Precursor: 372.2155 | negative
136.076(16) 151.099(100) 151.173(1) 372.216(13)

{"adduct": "[M-H]-", "neutral_mass": "373.2226", "formula": "C18H27N7O2", "groups": "urea; pyrazole", "smiles": "Cc1cc(NC(=O)NC2CCOC2c2cnn(C(C)C)c2)c(N(C)C)nn1", "instrument": "Bruker timsTOF Pro 2", "collision_energy": "20/40/60 eV combined", "ccs": "193.1"}
